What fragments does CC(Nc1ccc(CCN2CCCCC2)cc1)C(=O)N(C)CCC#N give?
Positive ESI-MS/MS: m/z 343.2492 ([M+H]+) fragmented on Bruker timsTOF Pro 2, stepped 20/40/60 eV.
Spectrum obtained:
- Abundant: 146.097 [C10H12N+] / 258.161 [C15H20N3O+] / 343.250 [C20H31N4O+]
- Less abundant: 104.060 / 118.065 [C8H8N+] / 119.075 [C8H9N+] / 131.073 [C9H9N+]
- Low abundance: 77.039 [C6H5+] / 79.054 [C6H7+] / 103.054 [C8H7+] / 105.070 [C8H9+] / 117.057 [C8H7N+] / 130.066 [C9H8N+]
